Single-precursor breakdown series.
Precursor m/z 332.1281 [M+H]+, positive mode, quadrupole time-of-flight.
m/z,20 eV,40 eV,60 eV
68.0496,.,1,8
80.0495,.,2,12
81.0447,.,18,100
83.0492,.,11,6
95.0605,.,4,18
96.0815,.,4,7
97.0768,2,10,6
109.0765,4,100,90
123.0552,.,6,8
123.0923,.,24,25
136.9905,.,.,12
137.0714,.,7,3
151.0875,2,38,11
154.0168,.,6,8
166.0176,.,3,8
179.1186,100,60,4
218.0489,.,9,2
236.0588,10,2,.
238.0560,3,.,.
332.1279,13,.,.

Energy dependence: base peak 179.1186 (C10H15N2O+) at low CE -> 81.0447 (C4H5N2+) at high CE.
Q: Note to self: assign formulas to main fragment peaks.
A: 179.1186 C10H15N2O+; 151.0875 C8H11N2O+; 136.9905 C6H2ClN2+; 123.0923 C7H11N2+; 109.0765 C6H9N2+; 97.0768 C5H9N2+; 95.0605 C5H7N2+; 83.0492 C5H7O+
Q: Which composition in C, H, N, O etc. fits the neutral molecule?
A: C16H18ClN5O
Q: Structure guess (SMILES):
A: CCn1cc(C2OCCCC2Nc2ncc(C#N)cc2Cl)cn1
